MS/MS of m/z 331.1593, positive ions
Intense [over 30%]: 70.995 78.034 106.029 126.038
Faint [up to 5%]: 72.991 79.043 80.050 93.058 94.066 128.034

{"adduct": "[M+H]+", "candidate_formulas": "C18H28Cl2O (+0.9 ppm), C17H22N4OS (+1.8 ppm), C14H20F2N4O3 (+5.1 ppm); 46 CHNOPSFCl formulas within 10 ppm", "formula": "C17H22N4OS", "smiles": "CCc1nc(CNC2CCN(C(=O)c3ccncc3)CC2)cs1", "instrument": "Bruker timsTOF Pro 2", "collision_energy": "60 eV", "ccs": "175.7"}
